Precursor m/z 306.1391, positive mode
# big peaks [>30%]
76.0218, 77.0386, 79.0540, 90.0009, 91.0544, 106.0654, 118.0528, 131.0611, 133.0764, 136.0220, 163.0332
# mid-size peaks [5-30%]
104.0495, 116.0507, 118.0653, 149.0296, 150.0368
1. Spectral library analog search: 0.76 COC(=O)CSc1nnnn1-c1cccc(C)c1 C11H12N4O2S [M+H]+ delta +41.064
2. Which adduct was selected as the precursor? [M+H]+
3. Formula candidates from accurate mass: C9H14F3N9 (-2.0 ppm), C14H25ClNO2P (+2.2 ppm), C14H19N5OS (+2.6 ppm), C13H21ClFN3O2 (+3.9 ppm), C13H23NO5S (+7.0 ppm); 28 CHNOPSFCl formulas within 10 ppm
4. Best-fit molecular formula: C14H19N5OS
5. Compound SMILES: CCC(C)NC(=O)CSc1nnnn1-c1ccc(C)cc1
6. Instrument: Bruker timsTOF Pro 2
7. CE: 60 eV
8. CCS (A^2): 174.4
